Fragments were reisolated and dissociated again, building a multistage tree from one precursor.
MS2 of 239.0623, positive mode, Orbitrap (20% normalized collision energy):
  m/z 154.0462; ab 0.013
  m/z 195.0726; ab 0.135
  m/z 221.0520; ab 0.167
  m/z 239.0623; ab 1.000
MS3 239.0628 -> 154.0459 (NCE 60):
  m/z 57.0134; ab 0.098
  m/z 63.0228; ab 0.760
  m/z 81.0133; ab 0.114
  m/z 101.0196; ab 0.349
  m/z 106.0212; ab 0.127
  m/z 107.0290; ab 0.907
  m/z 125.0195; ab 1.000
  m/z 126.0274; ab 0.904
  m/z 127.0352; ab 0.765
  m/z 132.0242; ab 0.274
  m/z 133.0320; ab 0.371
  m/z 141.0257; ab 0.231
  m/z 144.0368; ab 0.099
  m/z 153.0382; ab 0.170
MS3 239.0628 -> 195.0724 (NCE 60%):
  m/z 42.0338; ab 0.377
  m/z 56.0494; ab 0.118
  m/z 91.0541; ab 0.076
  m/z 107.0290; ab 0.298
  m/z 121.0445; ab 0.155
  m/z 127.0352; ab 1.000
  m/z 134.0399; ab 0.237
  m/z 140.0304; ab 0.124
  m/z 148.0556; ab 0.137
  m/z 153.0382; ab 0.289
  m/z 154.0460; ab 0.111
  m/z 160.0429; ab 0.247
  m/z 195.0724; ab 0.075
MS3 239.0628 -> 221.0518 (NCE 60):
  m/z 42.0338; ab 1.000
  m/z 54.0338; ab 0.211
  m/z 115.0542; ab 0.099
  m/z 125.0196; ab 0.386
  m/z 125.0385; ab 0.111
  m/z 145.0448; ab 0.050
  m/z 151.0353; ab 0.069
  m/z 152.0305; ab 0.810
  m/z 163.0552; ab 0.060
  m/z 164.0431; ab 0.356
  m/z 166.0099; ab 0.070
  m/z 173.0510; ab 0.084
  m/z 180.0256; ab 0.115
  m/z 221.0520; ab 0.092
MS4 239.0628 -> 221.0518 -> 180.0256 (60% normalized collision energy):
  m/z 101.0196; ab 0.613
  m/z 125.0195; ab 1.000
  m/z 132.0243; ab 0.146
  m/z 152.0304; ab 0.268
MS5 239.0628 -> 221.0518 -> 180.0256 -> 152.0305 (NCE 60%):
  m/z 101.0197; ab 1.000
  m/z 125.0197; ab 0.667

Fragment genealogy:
C11H9F2N2O2+ -(CO2)-> C10H9F2N2+
C11H9F2N2O2+ -(H2O)-> C11H7F2N2O+ -(C2H3N)-> C9H4F2NO+ -(CO)-> C8H4F2N+
- Give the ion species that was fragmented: [M+H]+
- What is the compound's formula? C11H8F2N2O2
- Inferred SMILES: Cn1cc(C(=O)O)c(-c2ccc(F)cc2F)n1
